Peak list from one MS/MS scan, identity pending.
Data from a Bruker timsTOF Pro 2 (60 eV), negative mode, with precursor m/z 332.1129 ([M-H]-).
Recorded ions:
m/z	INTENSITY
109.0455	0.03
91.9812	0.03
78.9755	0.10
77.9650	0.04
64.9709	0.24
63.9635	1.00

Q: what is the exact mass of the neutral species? 333.1199
Determine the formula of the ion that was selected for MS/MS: C18H19FNO2S-
Formula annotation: C18H20FNO2S
Functional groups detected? sulfonamide; benzene ring; aryl fluoride
In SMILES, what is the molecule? O=S(=O)(Cc1cccc(F)c1)NCC1(Cc2ccccc2)CC1
